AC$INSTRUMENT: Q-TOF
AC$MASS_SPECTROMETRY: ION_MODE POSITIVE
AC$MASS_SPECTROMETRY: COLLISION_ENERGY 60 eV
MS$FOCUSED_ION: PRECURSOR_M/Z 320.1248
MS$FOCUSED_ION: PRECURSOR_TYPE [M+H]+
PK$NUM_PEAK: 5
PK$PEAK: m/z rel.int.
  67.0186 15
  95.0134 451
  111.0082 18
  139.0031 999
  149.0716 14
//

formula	C15H17N3O5
smiles	CC(C)C(NC(=O)c1ccc(C(=O)O)o1)c1nc(C2CC2)no1
name	5-{[1-(3-cyclopropyl-1,2,4-oxadiazol-5-yl)-2-methylpropyl]carbamoyl}furan-2-carboxylic acid
